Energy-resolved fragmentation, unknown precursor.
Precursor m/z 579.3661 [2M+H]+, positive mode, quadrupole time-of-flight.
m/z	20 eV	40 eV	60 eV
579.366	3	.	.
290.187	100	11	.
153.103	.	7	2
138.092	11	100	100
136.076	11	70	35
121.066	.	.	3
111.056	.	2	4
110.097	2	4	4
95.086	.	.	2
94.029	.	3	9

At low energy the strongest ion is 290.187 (C16H24N3O2+), but at high energy 138.092 (C8H12NO+) outgrows it.
FRAGMENTS: 290.187 C16H24N3O2+, 138.092 C8H12NO+, 136.076 C8H10NO+
FORMULA: C16H23N3O2
SMILES: CC(C)n1cccc1C(=O)NC12CCCCC1NC(=O)C2
NAME: rac-N-[(3aR,7aS)-2-oxo-octahydro-1H-indol-3a-yl]-1-(propan-2-yl)-1H-pyrrole-2-carboxamide
